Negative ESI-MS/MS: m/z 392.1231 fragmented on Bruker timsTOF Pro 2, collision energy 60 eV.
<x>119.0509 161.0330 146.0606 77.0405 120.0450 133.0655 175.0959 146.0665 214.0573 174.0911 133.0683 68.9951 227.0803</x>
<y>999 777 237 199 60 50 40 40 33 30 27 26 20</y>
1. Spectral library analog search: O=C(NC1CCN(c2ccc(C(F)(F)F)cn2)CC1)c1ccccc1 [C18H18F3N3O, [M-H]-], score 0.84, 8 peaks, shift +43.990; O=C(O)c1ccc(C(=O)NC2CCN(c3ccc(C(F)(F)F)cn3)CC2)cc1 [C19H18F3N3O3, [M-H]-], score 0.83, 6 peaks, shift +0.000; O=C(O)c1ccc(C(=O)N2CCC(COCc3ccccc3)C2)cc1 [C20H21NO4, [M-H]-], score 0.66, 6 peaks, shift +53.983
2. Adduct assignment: [M-H]-
3. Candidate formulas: C19H18F3N3O3 (+0.9 ppm), C11H23ClF3N7OS (-5.5 ppm), C19H24NO6P (-9.5 ppm); 139 CHNOPSFCl formulas within 10 ppm
4. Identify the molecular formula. C19H18F3N3O3
5. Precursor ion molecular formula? C19H17F3N3O3-
6. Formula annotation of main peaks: 161.0330 C6H4F3N2-; 146.0606 C9H8NO-; 120.0450 C7H6NO-
7. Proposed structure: O=C(O)c1cccc(C(=O)NC2CCN(c3ccc(C(F)(F)F)cn3)CC2)c1
